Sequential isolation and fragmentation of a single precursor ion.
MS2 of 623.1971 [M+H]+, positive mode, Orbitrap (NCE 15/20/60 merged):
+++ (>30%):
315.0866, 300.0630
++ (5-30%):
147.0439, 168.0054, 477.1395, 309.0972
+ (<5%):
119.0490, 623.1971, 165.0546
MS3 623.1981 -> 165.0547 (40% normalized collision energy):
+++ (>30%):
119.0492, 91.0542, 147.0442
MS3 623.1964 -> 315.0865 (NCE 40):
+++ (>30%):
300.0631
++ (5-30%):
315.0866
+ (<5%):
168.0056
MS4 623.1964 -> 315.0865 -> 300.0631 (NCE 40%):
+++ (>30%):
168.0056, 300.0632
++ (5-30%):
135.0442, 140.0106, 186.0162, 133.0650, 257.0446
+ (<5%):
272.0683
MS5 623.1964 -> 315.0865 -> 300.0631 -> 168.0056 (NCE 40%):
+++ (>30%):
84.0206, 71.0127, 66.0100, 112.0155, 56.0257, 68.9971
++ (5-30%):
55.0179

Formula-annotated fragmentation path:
C29H35O15+ -(C20H26O12)-> C9H9O3+
C29H35O15+ -(C12H20O9)-> C17H15O6+ -(CH3)-> C16H12O6+ -(C9H8O)-> C7H4O5+
FORMULA: C29H34O15
SMILES: OC1C(CO)OC(Oc2cc3oc(-c4ccc(OC)cc4)cc(=O)c3c(O)c2OC)C(OC2OC(C)C(O)C(O)C2O)C1O
